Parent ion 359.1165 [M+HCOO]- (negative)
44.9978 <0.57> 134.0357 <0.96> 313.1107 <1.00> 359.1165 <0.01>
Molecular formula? C16H15FN4O2. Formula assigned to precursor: C17H16FN4O4-. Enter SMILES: O=C(CCn1ccn2nccc2c1=O)NCc1ccc(F)cc1. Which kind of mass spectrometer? Orbitrap ID-X. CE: merged NCE 15/20/60.
